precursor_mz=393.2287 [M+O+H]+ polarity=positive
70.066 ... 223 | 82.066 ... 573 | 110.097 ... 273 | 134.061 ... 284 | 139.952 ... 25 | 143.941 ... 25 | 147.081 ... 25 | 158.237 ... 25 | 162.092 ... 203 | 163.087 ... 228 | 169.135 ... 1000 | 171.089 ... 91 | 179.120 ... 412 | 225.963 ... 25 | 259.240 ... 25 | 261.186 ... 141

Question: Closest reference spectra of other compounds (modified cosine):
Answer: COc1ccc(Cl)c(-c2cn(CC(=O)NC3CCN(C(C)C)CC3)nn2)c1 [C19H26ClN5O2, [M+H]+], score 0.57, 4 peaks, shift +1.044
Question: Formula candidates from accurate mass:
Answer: C23H28N4O (+0.5 ppm), C15H29F5N4O (+0.9 ppm), C19H33FO6 (+1.0 ppm), C11H31F2N8O2P (-2.8 ppm), C12H30F2N6O5 (+5.1 ppm); 38 CHNOPSFCl formulas within 10 ppm
Question: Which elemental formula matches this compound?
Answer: C23H28N4O
Question: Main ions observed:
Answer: 179.120 C10H15N2O+; 169.135 C9H17N2O+; 134.061 C8H8NO+; 110.097 C7H12N+; 82.066 C5H8N+
Question: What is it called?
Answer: 4-[(4-{[(2R,3S)-2-(pyridin-4-yl)oxan-3-yl]amino}piperidin-1-yl)methyl]benzonitrile
Question: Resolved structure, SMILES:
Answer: N#Cc1ccc(CN2CCC(NC3CCCOC3c3ccncc3)CC2)cc1
Question: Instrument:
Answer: Bruker timsTOF Pro 2
Question: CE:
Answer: 40 eV
Question: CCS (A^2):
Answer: 194.9
